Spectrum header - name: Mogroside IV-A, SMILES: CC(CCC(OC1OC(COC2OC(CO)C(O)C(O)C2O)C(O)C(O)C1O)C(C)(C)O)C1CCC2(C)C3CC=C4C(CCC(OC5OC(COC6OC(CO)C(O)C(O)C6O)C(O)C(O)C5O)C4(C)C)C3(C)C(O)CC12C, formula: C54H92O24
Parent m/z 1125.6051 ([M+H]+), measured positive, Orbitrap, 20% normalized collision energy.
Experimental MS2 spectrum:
**Strong** 145.049 [C6H9O4+] 85.028 [C4H5O2+] 423.364 163.060 [C6H11O5+] 325.113 [C12H21O10+]
**Medium** 441.375 127.039 [C6H7O3+] 97.028 [C5H5O2+]
